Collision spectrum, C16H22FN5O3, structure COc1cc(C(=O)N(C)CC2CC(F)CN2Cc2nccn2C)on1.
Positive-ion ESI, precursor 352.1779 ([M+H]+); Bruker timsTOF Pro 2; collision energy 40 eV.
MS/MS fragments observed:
95.061 100
114.072 7
227.084 5
139.051 4
94.066 4
270.126 4
126.020 2
Collision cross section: 177.2
